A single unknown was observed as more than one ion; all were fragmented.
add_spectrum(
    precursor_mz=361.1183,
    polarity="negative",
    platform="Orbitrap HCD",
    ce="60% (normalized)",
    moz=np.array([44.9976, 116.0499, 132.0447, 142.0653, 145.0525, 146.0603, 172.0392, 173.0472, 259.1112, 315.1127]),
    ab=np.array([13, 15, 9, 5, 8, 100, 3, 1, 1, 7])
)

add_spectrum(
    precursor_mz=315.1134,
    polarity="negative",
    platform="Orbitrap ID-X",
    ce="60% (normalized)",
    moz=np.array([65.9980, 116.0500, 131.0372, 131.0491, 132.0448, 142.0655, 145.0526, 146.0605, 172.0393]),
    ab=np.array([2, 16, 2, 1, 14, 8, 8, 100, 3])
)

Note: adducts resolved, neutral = 316.1201 from 361.1183 as [M+HCOO]-; 316.1207 from 315.1134 as [M-H]-.
1. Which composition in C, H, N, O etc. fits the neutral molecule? C20H16N2O2
2. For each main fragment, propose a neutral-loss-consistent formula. from the [M+HCOO]- precursor, 315.1127 C20H15N2O2-, 146.0603 C9H8NO-, 145.0525 C9H7NO-, 132.0447 C8H6NO-, 116.0499 C8H6N-
3. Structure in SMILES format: Cc1ccc2onc(CC(=O)Nc3ccc4ccccc4c3)c2c1
